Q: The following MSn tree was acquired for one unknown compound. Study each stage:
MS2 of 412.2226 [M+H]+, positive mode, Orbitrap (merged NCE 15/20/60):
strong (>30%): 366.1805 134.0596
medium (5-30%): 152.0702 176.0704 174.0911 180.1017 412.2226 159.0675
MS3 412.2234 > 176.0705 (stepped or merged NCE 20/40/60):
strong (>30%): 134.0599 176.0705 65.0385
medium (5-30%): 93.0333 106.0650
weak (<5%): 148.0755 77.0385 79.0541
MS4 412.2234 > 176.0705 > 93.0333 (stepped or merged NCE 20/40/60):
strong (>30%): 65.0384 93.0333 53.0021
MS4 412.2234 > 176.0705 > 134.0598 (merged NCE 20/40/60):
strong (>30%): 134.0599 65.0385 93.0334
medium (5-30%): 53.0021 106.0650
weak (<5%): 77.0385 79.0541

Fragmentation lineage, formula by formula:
C23H30N3O4+ -(C13H20N2O2)-> C10H10NO2+ -(C2H2O)-> C8H8NO+
- what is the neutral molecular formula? C23H29N3O4
- Chemical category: Organoheterocyclic compounds > Indoles and derivatives
- Resolved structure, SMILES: [nH]1c(C)c(C(=O)OCC)c(C)c1CCC(=O)NCCc1c[nH]c2ccc(OC)cc12
- Name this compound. ETHYL 5-(2-{[2-(5-METHOXY-1H-INDOL-3-YL)ETHYL]CARBAMOYL}ETHYL)-2,4-DIMETHYL-1H-PYRROLE-3-CARBOXYLATE
